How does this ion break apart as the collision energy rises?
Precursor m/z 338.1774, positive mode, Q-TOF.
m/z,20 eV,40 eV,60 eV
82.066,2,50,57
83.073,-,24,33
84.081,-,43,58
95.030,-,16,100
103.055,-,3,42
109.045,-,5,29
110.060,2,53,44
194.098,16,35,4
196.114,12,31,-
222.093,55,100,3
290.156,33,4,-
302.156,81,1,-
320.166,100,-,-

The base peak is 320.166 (C18H23FNO3+) when the collision energy is low and 95.030 (C6H4F+) when it is high.
1. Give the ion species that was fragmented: [M+H]+
2. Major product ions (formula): 320.166 C18H23FNO3+; 302.156 C18H21FNO2+; 290.156 C17H21FNO2+; 222.093 C12H13FNO2+; 196.114 C11H15FNO+; 194.098 C11H13FNO+; 110.060 C6H8NO+; 109.045 C7H6F+
3. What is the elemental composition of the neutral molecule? C18H24FNO4
4. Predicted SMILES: O=C(CC1(O)CCOCC1)N1CCCC1COc1ccc(F)cc1
